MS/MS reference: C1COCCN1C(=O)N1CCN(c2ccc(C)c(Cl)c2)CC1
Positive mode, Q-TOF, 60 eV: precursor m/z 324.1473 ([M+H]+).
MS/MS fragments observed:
large, 30-100%: 70.029 [C3H4NO+]; 146.097 [C10H12N+]. medium, 5-30%: 114.055 [C5H8NO2+]; 118.065 [C8H8N+]; 125.016 [C7H6Cl+]; 130.065 [C9H8N+]; 131.073 [C9H9N+]; 132.081 [C9H10N+]; 133.088 [C9H11N+]; 144.081 [C10H10N+]; 152.026 [C8H7ClN+]; 158.097 [C11H12N+]; 166.043 [C9H9ClN+]; 167.049; 168.048. small, 0-5%: 173.108 [C11H13N2+].
Ion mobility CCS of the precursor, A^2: 176.9
